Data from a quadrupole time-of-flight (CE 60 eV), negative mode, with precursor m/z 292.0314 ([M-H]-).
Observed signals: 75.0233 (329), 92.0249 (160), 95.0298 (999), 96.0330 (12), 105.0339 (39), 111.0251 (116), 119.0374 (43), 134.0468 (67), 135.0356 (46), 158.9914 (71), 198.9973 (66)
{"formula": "C11H8FN5O2S", "smiles": "O=S(=O)(Nc1nc2ncccn2n1)c1cccc(F)c1"}
